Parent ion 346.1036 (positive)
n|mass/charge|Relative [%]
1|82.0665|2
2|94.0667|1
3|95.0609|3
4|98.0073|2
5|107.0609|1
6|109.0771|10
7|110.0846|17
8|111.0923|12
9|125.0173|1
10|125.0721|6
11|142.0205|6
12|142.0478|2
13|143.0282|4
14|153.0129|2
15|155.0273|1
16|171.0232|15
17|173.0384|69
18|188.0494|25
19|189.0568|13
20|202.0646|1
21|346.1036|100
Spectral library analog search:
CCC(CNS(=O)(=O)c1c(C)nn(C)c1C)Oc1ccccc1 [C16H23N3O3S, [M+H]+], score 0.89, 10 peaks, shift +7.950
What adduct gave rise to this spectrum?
[M+H]+
Candidate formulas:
C14H17F2N3O3S (+1.3 ppm), C12H19F4N3S2 (+1.9 ppm), C13H16FN3O7 (-2.6 ppm), C16H24ClNOS2 (-7.1 ppm), C8H18Cl2FN9O (-9.3 ppm); 83 CHNOPSFCl formulas within 10 ppm
Elemental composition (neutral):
C14H17F2N3O3S
PRECURSOR_FORMULA:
C14H18F2N3O3S+
Structure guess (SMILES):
Cc1nn(C)c(C)c1S(=O)(=O)NCCOc1ccc(F)c(F)c1
Instrument:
Bruker timsTOF Pro 2
Collision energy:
stepped 20/40/60 eV
Collision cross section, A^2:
238.5
